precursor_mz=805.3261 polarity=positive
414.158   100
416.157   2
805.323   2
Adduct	[2M+Na]+
Neutral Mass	391.1678
Formula	C18H25N5O3S
Instrument	Bruker timsTOF Pro 2
Collision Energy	20 eV
Ccs	273.0
